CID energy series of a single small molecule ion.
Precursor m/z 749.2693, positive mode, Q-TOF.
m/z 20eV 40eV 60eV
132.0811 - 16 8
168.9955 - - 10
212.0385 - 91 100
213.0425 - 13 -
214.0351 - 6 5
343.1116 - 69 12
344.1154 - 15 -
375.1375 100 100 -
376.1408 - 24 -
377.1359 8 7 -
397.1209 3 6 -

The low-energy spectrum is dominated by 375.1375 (C19H23N2O4S+), the high-energy spectrum by 212.0385 (C9H10NO3S+).
{"adduct": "[2M+H]+", "fragments": "375.1375 C19H23N2O4S+; 212.0385 C9H10NO3S+; 132.0811 C9H10N+", "formula": "C19H22N2O4S", "smiles": "COC1Cc2ccccc2N(C(=O)c2cccc(S(=O)(=O)N(C)C)c2)C1", "name": "3-(3-methoxy-1,2,3,4-tetrahydroquinoline-1-carbonyl)-N,N-dimethylbenzene-1-sulfonamide"}
